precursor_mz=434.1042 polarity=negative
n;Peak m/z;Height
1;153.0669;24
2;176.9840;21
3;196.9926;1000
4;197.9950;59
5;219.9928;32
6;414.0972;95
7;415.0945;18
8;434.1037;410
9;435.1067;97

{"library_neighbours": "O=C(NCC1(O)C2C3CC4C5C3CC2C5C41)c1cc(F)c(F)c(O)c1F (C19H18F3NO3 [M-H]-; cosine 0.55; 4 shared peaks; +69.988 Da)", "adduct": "[M-H]-", "neutral_mass": "435.1110", "formula": "C19H19ClFN5O4", "rdbe": "12", "smiles": "O=C(CCN1C(=O)NC2(CCCC2)C1=O)NCc1noc(-c2ccc(Cl)cc2F)n1", "instrument": "Bruker timsTOF Pro 2", "collision_energy": "20 eV", "ccs": "217.1"}
